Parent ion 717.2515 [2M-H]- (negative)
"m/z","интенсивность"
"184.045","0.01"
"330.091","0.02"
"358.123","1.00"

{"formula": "C18H21N3O3S", "precursor_ion": "C36H41N6O6S2-", "smiles": "Cc1cc(S(N)(=O)=O)cc(C(=O)N2CCCC2c2cccnc2)c1C", "instrument": "Bruker timsTOF Pro 2", "collision_energy": "stepped 20/40/60 eV", "ccs": "254.5"}
